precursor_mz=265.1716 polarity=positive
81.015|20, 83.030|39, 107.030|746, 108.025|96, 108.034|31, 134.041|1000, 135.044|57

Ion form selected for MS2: [M+H]+. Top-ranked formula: C15H21FN2O. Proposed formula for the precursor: C15H22FN2O+. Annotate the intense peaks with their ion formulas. 134.041 C8H5FN+; 107.030 C7H4F+. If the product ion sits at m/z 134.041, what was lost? C7H17NO. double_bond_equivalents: 6. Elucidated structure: CCOCC(NCc1cc(C#N)ccc1F)C(C)C. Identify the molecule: 3-{[(1-ethoxy-3-methylbutan-2-yl)amino]methyl}-4-fluorobenzonitrile. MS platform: Bruker timsTOF Pro 2. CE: 60 eV. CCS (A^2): 165.0.
